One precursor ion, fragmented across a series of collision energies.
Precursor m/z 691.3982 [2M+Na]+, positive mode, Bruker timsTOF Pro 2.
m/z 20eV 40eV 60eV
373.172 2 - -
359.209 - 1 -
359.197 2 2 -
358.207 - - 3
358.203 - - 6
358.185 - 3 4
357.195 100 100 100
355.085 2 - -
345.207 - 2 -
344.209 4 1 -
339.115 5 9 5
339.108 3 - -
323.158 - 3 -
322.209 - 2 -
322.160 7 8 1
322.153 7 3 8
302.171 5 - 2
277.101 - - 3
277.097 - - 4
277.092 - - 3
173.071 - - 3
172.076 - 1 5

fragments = 357.195 C19H27FN2NaO2+
formula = C19H27FN2O2
smiles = CN(CC1CCOC1)C(=O)NC(c1ccccc1F)C1CCCC1
